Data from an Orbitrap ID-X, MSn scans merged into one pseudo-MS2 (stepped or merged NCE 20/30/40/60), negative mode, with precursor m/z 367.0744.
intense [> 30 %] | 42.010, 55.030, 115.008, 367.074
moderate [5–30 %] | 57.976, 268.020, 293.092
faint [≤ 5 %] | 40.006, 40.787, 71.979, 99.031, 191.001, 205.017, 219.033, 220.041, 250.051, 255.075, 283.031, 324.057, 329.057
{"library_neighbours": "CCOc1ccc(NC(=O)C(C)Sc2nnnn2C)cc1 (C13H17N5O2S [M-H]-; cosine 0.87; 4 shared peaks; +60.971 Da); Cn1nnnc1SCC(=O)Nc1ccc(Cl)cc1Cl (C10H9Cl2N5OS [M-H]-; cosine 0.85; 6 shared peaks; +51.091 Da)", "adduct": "[M-H]-", "neutral_mass": "368.0822", "formula": "C14H17ClN6O2S", "groups": "amide, aniline nitrogen, thioether, benzene ring, morpholine, aryl chloride", "smiles": "Cn1nnnc1SCC(=O)Nc1cc(Cl)ccc1N1CCOCC1", "name": "N-[5-chloro-2-(morpholin-4-yl)phenyl]-2-[(1-methyl-1H-tetrazol-5-yl)sulfanyl]acetamide"}
